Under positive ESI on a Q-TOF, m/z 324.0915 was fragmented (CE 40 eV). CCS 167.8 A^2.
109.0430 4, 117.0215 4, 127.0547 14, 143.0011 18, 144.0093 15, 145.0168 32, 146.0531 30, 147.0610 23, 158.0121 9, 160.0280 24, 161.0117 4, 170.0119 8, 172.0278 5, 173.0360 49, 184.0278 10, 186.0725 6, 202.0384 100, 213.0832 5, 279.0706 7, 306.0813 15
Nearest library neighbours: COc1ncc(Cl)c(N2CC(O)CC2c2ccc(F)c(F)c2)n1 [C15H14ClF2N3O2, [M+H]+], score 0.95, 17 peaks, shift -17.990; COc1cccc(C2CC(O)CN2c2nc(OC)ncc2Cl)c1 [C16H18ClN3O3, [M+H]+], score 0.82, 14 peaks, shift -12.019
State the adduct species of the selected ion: [M+H]+
Give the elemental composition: C15H15ClFN3O2
What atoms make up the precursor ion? C15H16ClFN3O2+
MS2 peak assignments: 306.0813 C15H14ClFN3O+; 202.0384 C7H9ClN3O2+; 170.0119 C6H5ClN3O+; 147.0610 C10H8F+; 146.0531 C10H7F+; 145.0168 C5H6ClN2O+; 143.0011 C5H4ClN2O+; 127.0547 C10H7+
Neutral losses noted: H2O (water) to 306.0813
Structure, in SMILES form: COc1ncc(Cl)c(N2CC(O)CC2c2cccc(F)c2)n1
